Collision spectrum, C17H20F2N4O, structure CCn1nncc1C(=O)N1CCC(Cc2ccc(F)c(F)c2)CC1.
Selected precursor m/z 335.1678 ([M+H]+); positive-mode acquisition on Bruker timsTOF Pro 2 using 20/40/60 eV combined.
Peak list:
{"peak_mz": [335.169, 210.109, 167.067, 165.051, 153.052, 135.092, 127.036, 82.066, 70.030], "int": [100, 28, 2, 3, 3, 2, 23, 6, 4], "assignment": ["C17H21F2N4O+", "C12H14F2N+", "C10H9F2+", "C10H7F2+", "C9H7F2+", "", "C7H5F2+", "C5H8N+", "C3H4NO+"]}
